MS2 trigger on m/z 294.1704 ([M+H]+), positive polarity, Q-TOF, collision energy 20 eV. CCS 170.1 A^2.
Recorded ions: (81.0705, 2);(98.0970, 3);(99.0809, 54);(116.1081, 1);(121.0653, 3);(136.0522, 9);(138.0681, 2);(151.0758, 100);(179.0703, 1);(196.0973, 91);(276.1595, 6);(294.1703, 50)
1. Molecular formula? C16H23NO4
2. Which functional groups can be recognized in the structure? amide, methoxy, benzene ring
3. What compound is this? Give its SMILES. COc1cc(C)ccc1OCC(=O)NCC1(C)CCCO1
4. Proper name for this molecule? 2-(2-methoxy-4-methylphenoxy)-N-[(2-methyloxolan-2-yl)methyl]acetamide
